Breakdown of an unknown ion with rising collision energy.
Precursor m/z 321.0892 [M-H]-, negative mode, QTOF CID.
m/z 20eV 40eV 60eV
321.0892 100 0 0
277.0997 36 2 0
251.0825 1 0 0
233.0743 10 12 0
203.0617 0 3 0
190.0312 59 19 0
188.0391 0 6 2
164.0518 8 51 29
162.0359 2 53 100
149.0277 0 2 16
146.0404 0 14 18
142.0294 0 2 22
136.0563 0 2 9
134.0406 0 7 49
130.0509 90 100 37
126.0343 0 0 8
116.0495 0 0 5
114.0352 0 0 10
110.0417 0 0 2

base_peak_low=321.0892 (C15H14FN2O5-); base_peak_high=162.0359 (C9H5FNO-)
1. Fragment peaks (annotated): 277.0997 C14H14FN2O3-, 233.0743 C12H10FN2O2-, 190.0312 C10H5FNO2-, 164.0518 C9H7FNO-, 162.0359 C9H5FNO-, 146.0404 C9H5FN-, 142.0294 C9H4NO-, 134.0406 C8H5FN-
2. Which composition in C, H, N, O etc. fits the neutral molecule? C15H15FN2O5
3. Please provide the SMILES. O=C1CC(C(=O)N2CCOC(C(=O)O)C2)c2ccc(F)cc2N1
